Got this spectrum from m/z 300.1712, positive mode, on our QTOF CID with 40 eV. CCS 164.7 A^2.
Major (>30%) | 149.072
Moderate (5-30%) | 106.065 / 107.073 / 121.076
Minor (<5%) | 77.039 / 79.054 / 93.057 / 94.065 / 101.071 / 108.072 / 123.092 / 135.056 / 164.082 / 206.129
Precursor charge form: [M+H]+. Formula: C17H21N3O2. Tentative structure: Cc1ccc(CNC(=O)NCC(C)Oc2ccccc2)cn1.
